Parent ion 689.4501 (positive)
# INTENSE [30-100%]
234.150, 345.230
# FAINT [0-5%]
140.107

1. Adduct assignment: [2M+H]+
2. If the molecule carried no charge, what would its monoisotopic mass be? 344.2212
3. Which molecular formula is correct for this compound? C19H28N4O2
4. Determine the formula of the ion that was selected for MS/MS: C38H57N8O4+
5. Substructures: tertiary amine, benzene ring, morpholine
6. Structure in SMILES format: CCc1nnc(CN2CC(COc3ccccc3)OC(C)(C)C2)n1C
7. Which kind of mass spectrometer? Bruker timsTOF Pro 2
8. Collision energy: stepped 20/40/60 eV
9. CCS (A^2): 252.2
